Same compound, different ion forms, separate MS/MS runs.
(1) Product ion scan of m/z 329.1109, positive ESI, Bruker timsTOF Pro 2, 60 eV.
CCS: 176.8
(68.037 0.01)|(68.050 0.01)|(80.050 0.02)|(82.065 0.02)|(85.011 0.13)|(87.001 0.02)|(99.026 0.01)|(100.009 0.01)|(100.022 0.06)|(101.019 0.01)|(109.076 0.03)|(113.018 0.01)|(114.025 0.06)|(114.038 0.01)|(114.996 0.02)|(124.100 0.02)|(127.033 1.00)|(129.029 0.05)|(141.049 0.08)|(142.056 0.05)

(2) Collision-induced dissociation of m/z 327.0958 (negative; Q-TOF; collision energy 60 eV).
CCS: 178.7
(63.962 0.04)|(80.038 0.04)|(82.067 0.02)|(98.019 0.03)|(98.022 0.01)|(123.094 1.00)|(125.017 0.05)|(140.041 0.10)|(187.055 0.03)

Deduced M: 328.1036 from 329.1109 as [M+H]+, 328.1031 from 327.0958 as [M-H]-.
Provide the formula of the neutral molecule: C13H20N4O2S2. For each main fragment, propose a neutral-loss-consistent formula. from the [M-H]- precursor, 140.041 C6H8N2S-, 125.017 C5H5N2S-, 123.094 C7H11N2-, 80.038 C4H4N2-, 63.962 O2S-. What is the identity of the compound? 1-(2-methylpropyl)-N-[4-(propan-2-yl)-1,3-thiazol-2-yl]-1H-imidazole-4-sulfonamide. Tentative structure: CC(C)Cn1cnc(S(=O)(=O)Nc2nc(C(C)C)cs2)c1.
